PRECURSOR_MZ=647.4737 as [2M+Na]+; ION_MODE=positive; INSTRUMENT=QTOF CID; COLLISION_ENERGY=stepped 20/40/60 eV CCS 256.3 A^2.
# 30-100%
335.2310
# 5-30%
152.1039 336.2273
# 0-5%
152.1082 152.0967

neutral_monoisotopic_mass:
312.2413
Suggest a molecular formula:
C17H32N2O3
Q: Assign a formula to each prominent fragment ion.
335.2310 C17H32N2NaO3+, 152.1082 C9H14NO+, 152.1039 C7H15NNaO+
Present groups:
alcohol; urea; pyrrolidine
Structure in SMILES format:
CCC1(CO)CCCN1C(=O)NC1CCC(OC(C)C)CC1
